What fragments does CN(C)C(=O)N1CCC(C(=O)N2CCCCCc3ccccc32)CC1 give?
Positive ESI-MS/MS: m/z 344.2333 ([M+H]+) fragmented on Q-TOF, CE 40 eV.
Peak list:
low (below 5%): [110.061, 144.082, 172.076, 172.113, 228.139, 243.114, 255.187]
mid (5-30%): [146.061, 160.113, 162.129, 188.108, 200.108]
high (above 30% of base peak): [132.045, 256.170, 299.176]
Collision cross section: 183.3
